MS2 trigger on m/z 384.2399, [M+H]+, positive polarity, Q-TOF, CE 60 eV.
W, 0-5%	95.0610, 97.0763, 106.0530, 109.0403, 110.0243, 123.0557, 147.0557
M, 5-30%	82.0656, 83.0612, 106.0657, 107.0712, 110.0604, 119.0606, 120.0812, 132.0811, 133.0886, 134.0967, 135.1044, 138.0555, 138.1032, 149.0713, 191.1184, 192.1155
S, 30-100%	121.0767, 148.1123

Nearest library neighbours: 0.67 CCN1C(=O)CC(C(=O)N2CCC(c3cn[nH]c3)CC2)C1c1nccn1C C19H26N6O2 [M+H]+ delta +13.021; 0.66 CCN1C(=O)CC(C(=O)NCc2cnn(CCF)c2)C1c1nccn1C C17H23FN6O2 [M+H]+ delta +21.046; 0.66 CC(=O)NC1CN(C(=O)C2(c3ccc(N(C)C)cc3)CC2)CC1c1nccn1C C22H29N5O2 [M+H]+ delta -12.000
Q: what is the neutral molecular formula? C21H29N5O2
What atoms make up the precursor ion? C21H30N5O2+
Major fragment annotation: 191.1184 C11H15N2O+; 148.1123 C10H14N+; 138.0555 C7H8NO2+; 135.1044 C9H13N+; 132.0811 C9H10N+; 121.0767 C7H9N2+; 106.0657 C7H8N+; 83.0612 C4H7N2+
Unsaturation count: 10
Structure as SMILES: c1(C)ccc(C(C)(C)CNC(=O)C2CC(=O)N(CC)C2c2nccn2C)nc1
